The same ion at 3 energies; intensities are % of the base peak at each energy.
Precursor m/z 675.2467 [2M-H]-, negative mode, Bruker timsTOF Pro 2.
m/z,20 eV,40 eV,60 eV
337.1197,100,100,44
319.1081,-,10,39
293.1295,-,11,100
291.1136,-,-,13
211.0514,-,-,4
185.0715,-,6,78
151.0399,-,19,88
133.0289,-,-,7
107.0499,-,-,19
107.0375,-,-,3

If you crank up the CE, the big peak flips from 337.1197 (C19H17N2O4-) to 293.1295 (C18H17N2O2-).
Q: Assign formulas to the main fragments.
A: 337.1197 C19H17N2O4-, 319.1081 C19H15N2O3-, 293.1295 C18H17N2O2-, 291.1136 C18H15N2O2-, 185.0715 C11H9N2O-, 151.0399 C8H7O3-, 107.0499 C7H7O-
Q: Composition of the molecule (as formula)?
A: C19H18N2O4
Q: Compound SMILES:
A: O=C(O)C1CC=CCC1C(=O)Nc1ccc(Oc2ccncc2)cc1
